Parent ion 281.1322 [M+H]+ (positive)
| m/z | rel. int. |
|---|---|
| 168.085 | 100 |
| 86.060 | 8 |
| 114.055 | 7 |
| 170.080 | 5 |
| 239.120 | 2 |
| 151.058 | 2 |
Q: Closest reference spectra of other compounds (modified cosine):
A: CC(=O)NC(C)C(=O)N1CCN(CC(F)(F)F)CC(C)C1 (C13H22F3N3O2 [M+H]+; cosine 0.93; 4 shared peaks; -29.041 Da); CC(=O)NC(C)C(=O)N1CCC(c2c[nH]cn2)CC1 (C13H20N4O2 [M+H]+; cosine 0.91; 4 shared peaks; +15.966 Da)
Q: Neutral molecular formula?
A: C14H20N2O2S
Q: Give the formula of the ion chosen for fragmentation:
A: C14H21N2O2S+
Q: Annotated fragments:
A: 168.085 C9H14NS+; 114.055 C5H8NO2+; 86.060 C4H8NO+
Q: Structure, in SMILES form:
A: CC(=O)NC(C)C(=O)N1CC(c2ccsc2)CC1C
Q: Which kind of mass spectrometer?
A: Bruker timsTOF Pro 2
Q: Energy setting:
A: 20 eV
Q: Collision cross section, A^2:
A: 166.1
